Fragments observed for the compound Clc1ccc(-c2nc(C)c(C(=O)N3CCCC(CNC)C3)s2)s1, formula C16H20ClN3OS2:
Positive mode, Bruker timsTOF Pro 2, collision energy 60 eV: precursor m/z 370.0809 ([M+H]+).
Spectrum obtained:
70.9963   10
96.0816   6 C6H10N+
136.9529   2
143.9677   8
169.9834   2
172.9290   92
213.9555   100 C8H5ClNS2+
241.9500   27 C9H5ClNOS2+
